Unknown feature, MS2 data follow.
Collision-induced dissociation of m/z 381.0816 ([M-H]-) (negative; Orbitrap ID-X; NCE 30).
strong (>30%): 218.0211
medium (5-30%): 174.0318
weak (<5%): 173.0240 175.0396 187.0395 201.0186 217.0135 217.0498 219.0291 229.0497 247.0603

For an [M-H]- ion, the uncharged species has mass 381.0816 + 1.0073 = 382.0889 Da.
Candidate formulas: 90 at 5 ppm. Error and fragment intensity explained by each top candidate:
C16H13F3N4O4 0.0 ppm, 100%
C18H19FO6S +0.6 ppm, 100%
C17H18O10 -2.9 ppm, 100%
Result: C17H18O10 (-2.9 ppm, RDBE 9). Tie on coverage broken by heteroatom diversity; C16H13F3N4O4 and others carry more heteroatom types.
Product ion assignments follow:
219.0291 C11H7O5-, loss of an anhydrohexose (C6H10O5)
218.0211 C11H6O5-, loss of C6H11O5
174.0318 C10H6O3-, loss of C7H11O7
Substructures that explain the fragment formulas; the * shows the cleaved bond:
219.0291 *Oc1c(C(=O)O)cc(O)c2cccc(O)c12
218.0211 *Oc1c(C(=O)O)cc(O)c2cccc(O)c12
174.0318 *Oc1c(*)cc(O)c2cccc(O)c12
Identified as O=C(O)c1cc(O)c2cccc(O)c2c1OC1OC(CO)C(O)C(O)C1O (molecular formula C17H18O10).
How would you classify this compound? Carbohydrates and carbohydrate conjugates
